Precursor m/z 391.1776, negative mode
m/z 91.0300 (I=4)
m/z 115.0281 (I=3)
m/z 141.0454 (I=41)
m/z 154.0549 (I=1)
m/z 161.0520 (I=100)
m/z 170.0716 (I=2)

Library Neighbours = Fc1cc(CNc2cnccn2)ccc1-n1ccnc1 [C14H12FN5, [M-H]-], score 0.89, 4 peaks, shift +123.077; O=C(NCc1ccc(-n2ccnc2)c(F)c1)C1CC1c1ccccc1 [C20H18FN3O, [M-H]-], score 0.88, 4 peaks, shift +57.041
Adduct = [M+HCOO]-
Formula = C18H23FN4O2
Fragments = 161.0520 C9H6FN2-; 141.0454 C9H5N2-
Rdbe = 9
Smiles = O=C(NCc1ccc(-n2ccnc2)c(F)c1)NC1CCC(CO)CC1
Instrument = Bruker timsTOF Pro 2
Collision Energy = 60 eV
Ccs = 203.6
